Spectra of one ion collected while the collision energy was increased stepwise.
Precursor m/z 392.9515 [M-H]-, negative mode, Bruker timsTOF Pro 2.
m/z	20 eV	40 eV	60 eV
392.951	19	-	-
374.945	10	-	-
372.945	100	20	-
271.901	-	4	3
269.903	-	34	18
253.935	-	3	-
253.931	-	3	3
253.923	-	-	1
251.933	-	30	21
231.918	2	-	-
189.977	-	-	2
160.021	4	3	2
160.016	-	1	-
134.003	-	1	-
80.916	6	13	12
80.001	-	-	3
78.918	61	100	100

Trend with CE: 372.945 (C16H7BrFN2OS-) dominant early, 78.918 (Br-) dominant late.
1. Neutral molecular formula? C16H9BrF2N2OS
2. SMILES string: c1(-c2ncc(C(=O)Nc3c(F)cc(Br)cc3F)s2)ccccc1
